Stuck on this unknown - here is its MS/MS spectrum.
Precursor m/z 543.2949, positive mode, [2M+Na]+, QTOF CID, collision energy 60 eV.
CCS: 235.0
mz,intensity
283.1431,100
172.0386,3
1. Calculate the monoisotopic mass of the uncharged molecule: 260.1525
2. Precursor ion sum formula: C30H40N4NaO4+
3. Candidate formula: C15H20N2O2
4. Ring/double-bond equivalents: 7
5. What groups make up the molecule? amide; pyridine; pyrrolidine
6. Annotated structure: Cc1cccn(CC(=O)N2CCC3(CCC3)C2)c1=O
